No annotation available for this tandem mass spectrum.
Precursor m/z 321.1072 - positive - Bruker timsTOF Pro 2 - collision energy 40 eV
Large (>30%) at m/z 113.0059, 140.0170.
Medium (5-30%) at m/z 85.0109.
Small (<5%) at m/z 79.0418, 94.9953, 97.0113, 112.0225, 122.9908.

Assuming [M+H]+, subtracting the adduct gives 321.1072 - 1.0073 = 320.0999 Da for the neutral.
How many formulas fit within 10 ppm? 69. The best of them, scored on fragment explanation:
C9H17FN8S2 -0.7 ppm, 100%
C16H17FN2O2S +1.4 ppm, 100%
C13H15F3N2O4 +4.8 ppm, 100%
C19H16N2OS +5.0 ppm, 100%
C16H20N2OS2 -5.6 ppm, 100%
Same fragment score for C16H17FN2O2S and C9H17FN8S2; reported formula C16H17FN2O2S (error +1.4 ppm, RDBE 9).
Top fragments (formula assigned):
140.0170 C6H6NOS+, loss of C10H12FNO
113.0059 C5H5OS+, loss of C11H13FN2O
85.0109 C4H5S+, loss of C12H13FN2O2
Output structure NC(=O)c1csc(CN2CCOC(c3cccc(F)c3)C2)c1, formula C16H17FN2O2S.
